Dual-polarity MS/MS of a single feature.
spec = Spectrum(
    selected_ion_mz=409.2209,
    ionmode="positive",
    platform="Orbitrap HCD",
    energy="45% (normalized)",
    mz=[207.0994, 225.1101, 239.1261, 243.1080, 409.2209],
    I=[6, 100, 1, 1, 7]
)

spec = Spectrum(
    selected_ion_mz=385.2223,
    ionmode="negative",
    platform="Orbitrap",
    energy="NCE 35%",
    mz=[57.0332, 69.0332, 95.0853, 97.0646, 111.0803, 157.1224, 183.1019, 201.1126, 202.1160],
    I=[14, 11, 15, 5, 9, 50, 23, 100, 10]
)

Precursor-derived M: 386.2317 from 409.2209 as [M+Na]+; 386.2296 from 385.2223 as [M-H]-.
formula	C20H34O7
fragments	from the [M+Na]+ precursor, 225.1101 C10H18NaO4+, 207.0994 C10H16NaO3+
class	Carboxylic acids and derivatives / Dicarboxylic acids and derivatives
smiles	CC(O)CC1CCC(C(C)C(=O)OC(C)CC2CCC(C(C)C(=O)O)O2)O1
